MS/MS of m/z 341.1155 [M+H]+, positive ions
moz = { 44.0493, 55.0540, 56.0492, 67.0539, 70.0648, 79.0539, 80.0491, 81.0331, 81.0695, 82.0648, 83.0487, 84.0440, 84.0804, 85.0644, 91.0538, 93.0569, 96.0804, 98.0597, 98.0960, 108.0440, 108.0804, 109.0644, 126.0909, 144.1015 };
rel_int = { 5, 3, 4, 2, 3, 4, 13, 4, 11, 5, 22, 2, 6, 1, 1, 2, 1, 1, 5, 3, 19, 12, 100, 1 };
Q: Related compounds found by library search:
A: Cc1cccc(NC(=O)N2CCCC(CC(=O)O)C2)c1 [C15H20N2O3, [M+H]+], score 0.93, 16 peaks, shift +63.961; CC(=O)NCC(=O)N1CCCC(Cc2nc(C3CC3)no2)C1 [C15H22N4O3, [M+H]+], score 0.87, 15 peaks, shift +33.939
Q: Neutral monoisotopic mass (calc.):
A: 340.1093
Q: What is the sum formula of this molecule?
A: C15H20N2O5S
Q: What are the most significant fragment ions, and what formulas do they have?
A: 126.0909 C7H12NO+; 109.0644 C7H9O+; 108.0804 C7H10N+; 84.0804 C5H10N+; 83.0487 C5H7O+; 82.0648 C5H8N+; 81.0695 C6H9+; 80.0491 C5H6N+
Q: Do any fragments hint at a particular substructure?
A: 84.0804 = tetrahydropyridinium (piperidine type)
Q: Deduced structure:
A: CS(=O)(=O)c1ccc(NC(=O)N2CCCC(CC(=O)O)C2)cc1
Q: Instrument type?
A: Orbitrap ID-X
Q: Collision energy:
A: 60% (normalized)
